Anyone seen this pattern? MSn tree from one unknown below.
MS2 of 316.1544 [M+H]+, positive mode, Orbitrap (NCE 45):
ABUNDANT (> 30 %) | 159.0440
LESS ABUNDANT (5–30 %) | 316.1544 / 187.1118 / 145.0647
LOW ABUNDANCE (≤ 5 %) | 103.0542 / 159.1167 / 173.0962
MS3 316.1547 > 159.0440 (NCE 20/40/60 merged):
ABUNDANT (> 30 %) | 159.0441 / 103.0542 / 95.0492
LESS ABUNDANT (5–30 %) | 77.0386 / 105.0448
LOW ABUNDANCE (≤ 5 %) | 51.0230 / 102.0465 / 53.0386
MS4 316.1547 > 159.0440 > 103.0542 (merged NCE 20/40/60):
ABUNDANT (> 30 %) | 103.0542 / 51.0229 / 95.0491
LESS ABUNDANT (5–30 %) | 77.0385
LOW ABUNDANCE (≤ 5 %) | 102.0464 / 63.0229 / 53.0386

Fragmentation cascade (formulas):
C18H22NO4+ -(C8H15NO2)-> C10H7O2+ -(C2O2)-> C8H7+
{"formula": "C18H21NO4", "smiles": "Cc1cccc2oc(C(=O)N3CC(C)(C)OC4COCC43)cc12"}
